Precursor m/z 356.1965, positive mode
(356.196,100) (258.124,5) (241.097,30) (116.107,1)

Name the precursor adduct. [M+H]+
Q: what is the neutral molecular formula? C20H25N3O3
Label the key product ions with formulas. 258.124 C14H16N3O2+; 241.097 C14H13N2O2+
Enter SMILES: Cc1cccc(Oc2ccc(NC(=O)NC3(C)CCOCC3)cn2)c1C
Which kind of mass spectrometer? Orbitrap ID-X
Which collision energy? NCE 15%
